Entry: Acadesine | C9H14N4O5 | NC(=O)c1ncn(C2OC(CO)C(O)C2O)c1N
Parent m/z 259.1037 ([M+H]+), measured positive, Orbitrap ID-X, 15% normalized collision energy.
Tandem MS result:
mz:110.035 int:27 C4H4N3O+
mz:127.061 int:100 C4H7N4O+
mz:128.045 int:17
mz:133.050 int:3 C5H9O4+
mz:242.078 int:4 C9H12N3O5+
mz:259.104 int:5 C9H15N4O5+
